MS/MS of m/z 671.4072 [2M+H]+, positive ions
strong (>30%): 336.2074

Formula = C21H25N3O
Fragments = 336.2074 C21H26N3O+
Instrument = Bruker timsTOF Pro 2
Collision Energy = 20 eV
Ccs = 252.8
